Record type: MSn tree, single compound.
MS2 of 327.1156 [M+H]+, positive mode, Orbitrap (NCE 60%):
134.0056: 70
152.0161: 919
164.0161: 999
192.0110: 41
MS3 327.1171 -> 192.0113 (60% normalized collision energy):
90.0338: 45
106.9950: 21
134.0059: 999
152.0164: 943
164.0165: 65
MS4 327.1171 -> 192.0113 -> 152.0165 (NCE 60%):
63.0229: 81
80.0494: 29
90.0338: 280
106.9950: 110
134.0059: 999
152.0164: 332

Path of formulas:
C18H19N2O2S+ -(C9H13N)-> C9H6NO2S+ -(C2O)-> C7H6NOS+
- What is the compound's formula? C18H18N2O2S
- Identify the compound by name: 2-{4-OXO-4H,5H-THIENO[3,2-C]PYRIDIN-5-YL}-N-[3-(PROPAN-2-YL)PHENYL]ACETAMIDE
- Structure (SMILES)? c1c(NC(=O)Cn2ccc3sccc3c2=O)cccc1C(C)C
